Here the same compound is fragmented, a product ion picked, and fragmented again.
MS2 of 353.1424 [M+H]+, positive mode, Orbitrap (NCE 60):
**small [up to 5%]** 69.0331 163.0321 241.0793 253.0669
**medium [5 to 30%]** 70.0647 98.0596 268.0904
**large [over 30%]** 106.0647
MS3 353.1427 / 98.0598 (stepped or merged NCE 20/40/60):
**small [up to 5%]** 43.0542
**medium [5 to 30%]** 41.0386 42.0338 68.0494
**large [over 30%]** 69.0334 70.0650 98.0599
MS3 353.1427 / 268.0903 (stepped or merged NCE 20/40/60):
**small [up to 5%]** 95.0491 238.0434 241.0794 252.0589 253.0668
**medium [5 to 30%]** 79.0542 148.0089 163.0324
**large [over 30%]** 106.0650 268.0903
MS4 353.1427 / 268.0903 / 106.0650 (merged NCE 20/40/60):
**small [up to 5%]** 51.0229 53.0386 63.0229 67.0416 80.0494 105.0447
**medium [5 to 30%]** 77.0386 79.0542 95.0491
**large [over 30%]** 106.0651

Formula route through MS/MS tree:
C19H21N4OS+, minus C14H13N3S gives C5H8NO+
C19H21N4OS+, minus C4H7NO gives C15H14N3S+, minus C8H6N2S gives C7H8N+
Formula: C19H20N4OS
Smiles: CCc1cc2c(Nc3ccc(CN4CCCC4=O)cc3)ncnc2s1
